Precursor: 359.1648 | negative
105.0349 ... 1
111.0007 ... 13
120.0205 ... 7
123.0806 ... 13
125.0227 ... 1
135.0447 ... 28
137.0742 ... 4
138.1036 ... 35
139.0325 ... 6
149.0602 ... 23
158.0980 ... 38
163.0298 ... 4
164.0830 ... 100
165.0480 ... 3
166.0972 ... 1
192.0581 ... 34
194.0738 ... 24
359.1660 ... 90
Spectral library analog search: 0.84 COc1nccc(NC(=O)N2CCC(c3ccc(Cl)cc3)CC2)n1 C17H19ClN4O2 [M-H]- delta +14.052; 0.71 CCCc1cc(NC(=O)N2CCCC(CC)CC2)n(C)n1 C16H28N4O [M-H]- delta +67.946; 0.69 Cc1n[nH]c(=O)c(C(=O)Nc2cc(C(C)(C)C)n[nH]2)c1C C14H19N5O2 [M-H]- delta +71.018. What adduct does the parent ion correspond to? [M-H]-. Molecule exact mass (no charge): 360.1717. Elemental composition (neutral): C19H25ClN4O. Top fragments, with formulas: 164.0830 C8H10N3O-; 158.0980 C11H12N-; 138.1036 C7H12N3-. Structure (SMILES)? CCCc1cc(NC(=O)N2CCC(c3ccc(Cl)cc3)CC2)n(C)n1. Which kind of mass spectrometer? Bruker timsTOF Pro 2. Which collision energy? 40 eV. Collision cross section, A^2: 201.1.
